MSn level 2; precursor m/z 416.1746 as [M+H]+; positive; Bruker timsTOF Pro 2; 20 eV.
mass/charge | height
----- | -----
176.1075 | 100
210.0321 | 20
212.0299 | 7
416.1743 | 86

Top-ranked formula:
C22H26ClN3O3
Predicted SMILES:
CN(Cc1ccccc1N1CCOCC1)C(=O)CCNC(=O)c1ccc(Cl)cc1
